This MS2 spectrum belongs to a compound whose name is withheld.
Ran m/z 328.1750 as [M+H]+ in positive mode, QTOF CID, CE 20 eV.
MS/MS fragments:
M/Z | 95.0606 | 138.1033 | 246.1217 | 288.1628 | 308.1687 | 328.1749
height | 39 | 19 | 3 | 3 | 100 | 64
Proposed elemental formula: C15H20F3N5. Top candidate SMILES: CN(Cc1cnn(C)c1)CC1CCc2nc(C(F)(F)F)cn2C1.
